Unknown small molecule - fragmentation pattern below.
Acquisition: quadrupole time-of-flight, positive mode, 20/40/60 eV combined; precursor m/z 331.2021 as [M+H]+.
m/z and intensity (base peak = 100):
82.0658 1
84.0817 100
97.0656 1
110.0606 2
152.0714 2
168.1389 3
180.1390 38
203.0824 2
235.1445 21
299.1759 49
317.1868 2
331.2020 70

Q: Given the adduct [M+H]+, what is the neutral mass? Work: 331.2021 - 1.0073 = 330.1948 Da.
10 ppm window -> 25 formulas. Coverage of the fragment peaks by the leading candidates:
C12H26N8OS -0.6 ppm, 100%
C19H26N2O3 +1.5 ppm, 100%
C14H27ClN6O +4.0 ppm, 100%
C13H27N6O2P +4.6 ppm, 99%
Equal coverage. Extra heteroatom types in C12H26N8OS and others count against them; C19H26N2O3 stands (+1.5 ppm, RDBE 8).
Annotated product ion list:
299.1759 C18H23N2O2+, loss of methanol (CH4O)
235.1445 C13H19N2O2+, loss of C6H8O
180.1390 C11H18NO+, loss of C8H9NO2
84.0817 C5H10N+, loss of C14H17NO3; tetrahydropyridinium (piperidine type)
Match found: C19H26N2O3 / COC(=O)c1cccc(NC2CCN(C(=O)CC3CCC3)CC2)c1
